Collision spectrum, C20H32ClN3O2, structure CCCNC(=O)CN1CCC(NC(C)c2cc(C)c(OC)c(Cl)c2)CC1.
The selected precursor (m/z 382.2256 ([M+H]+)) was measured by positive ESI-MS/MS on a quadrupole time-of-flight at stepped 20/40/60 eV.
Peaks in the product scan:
183.0581 = 1.000
200.1766 = 0.221
148.0891 = 0.159
382.2267 = 0.106
168.0343 = 0.098
133.0656 = 0.071
183.1501 = 0.057
117.0709 = 0.049
